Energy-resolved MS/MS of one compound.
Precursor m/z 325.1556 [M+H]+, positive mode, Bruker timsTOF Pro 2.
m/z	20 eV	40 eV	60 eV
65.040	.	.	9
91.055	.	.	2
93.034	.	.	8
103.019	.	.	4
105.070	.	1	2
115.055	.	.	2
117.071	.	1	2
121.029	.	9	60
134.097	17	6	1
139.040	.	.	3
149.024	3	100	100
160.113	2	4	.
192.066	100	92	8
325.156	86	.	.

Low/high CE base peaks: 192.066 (C10H10NO3+) / 149.024 (C8H5O3+).
Question: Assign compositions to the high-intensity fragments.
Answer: 192.066 C10H10NO3+; 149.024 C8H5O3+; 134.097 C9H12N+; 121.029 C7H5O2+
Question: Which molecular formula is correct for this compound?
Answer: C19H20N2O3
Question: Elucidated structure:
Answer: O=C(O)c1ccc(C(=O)NCCN2CCc3ccccc3C2)cc1
Question: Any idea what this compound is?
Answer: 4-{[2-(1,2,3,4-tetrahydroisoquinolin-2-yl)ethyl]carbamoyl}benzoic acid
